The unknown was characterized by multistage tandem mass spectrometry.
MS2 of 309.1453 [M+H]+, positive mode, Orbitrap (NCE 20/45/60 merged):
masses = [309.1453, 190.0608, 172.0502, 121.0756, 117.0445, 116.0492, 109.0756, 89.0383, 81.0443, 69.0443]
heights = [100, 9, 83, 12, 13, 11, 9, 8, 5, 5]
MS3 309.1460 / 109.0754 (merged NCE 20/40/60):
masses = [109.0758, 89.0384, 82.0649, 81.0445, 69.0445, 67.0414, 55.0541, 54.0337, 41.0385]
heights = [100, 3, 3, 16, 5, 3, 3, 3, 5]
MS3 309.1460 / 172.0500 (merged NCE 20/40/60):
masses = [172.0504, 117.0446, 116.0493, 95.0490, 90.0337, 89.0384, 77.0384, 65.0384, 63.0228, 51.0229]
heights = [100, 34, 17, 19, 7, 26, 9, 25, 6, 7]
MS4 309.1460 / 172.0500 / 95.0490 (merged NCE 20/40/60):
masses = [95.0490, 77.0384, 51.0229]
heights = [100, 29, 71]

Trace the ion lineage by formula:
C16H17N6O+, minus C10H8N4O gives C6H9N2+
C16H17N6O+, minus C7H11N3 gives C9H6N3O+
Formula	C16H16N6O
Smiles	O=C(c1cnn(-c2ccccc2)n1)N1CC(Cn2ccnc2)C1
